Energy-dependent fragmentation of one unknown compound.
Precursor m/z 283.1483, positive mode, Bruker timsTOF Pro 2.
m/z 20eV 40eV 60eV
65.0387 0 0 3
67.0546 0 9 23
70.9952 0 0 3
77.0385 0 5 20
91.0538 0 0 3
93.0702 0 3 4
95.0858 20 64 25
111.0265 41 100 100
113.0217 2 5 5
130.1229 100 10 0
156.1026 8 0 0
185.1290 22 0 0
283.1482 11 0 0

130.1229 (C7H16NO+) dominates at low energy and 111.0265 (C6H7S+) at high energy.
adduct	[M+H]+
fragments	185.1290 C9H17N2O2+, 130.1229 C7H16NO+, 111.0265 C6H7S+, 95.0858 C7H11+, 77.0385 C6H5+, 67.0546 C5H7+
formula	C14H22N2O2S
smiles	Cc1ccsc1CNC(=O)NC1CCCCC1CO
